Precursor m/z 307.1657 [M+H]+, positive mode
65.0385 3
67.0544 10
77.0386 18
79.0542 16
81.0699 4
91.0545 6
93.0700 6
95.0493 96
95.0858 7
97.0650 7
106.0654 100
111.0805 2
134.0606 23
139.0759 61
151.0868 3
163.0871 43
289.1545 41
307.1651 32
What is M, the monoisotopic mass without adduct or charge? 306.1580
Molecular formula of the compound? C16H22N2O4
What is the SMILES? n1ccc(CC)cc1C(=O)NCC(C(=O)O)C1CCOCC1
MS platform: Bruker timsTOF Pro 2
Collision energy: stepped 20/40/60 eV
CCS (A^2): 175.9
